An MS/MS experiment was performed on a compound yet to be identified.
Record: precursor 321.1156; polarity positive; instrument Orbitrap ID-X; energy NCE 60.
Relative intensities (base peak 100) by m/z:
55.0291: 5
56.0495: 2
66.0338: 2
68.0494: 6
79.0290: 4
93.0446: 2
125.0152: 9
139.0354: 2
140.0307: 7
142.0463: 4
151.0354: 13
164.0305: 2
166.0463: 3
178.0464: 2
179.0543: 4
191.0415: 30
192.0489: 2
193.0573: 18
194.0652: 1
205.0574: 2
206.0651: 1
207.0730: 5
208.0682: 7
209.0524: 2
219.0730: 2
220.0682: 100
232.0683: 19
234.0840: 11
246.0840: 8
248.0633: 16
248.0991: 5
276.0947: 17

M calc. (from [M+H]+): 321.1156 - 1.0073 = 320.1083 Da
A 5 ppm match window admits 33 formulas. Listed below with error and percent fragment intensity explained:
C8H22FN4O4PS -0.1 ppm, 87%
C15H14F2N4O2 -0.5 ppm, 97%
C9H22ClFN4O3S -0.6 ppm, 83%
C8H11F3N10O +4.3 ppm, 92%
Alternative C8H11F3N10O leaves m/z 276.0947 unexplained; C15H14F2N4O2 annotates it as C14H12F2N3O+.
Going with C15H14F2N4O2 here - most fragments fit it, -0.5 ppm off, RDBE 10.
Here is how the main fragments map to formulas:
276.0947 C14H12F2N3O+, loss of formamide (or NH3 + CO) (CH3NO)
248.0633 C12H8F2N3O+, loss of C3H7NO
246.0840 C13H10F2N3+, loss of C2H5NO2
234.0840 C12H10F2N3+, loss of C3H5NO2
232.0683 C12H8F2N3+, loss of C3H7NO2
220.0682 C11H8F2N3+, loss of C4H7NO2
208.0682 C10H8F2N3+, loss of C5H7NO2
193.0573 C10H7F2N2+, loss of C5H8N2O2
191.0415 C10H5F2N2+, loss of C5H10N2O2
Structure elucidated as n1nc(-c2c(F)cccc2F)ccc1N1CCOC(C(N)=O)C1; its formula is C15H14F2N4O2.
